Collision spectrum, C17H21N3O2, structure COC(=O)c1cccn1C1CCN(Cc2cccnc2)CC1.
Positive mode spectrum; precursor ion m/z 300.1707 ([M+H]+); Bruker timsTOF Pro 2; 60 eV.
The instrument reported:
<mz>65.039 67.055 78.034 80.050 82.065 92.050 94.029 94.065</mz>
<RelativeIntensity>0.15 0.03 0.03 0.03 0.12 1.00 0.02 0.30</RelativeIntensity>
CCS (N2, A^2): 168.4
